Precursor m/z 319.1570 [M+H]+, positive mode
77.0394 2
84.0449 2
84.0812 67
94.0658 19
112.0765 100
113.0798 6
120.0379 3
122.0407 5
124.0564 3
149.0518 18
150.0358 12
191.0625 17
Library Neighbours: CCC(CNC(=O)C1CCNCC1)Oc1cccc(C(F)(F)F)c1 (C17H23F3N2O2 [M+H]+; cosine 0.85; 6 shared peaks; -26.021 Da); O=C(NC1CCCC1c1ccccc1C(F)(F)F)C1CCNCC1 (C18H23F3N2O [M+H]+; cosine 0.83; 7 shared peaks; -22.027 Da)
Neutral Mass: 318.1492
Formula: C16H19FN4O2
Fragments: 191.0625 C10H8FN2O+, 150.0358 C8H5FNO+, 149.0518 C8H6FN2+, 122.0407 C7H5FN+, 112.0765 C6H10NO+, 84.0812 C5H10N+
Smiles: Cc1nc(C(NC(=O)C2CCNCC2)c2ccccc2F)no1
Instrument: Bruker timsTOF Pro 2
Collision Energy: 40 eV
Ccs: 178.6
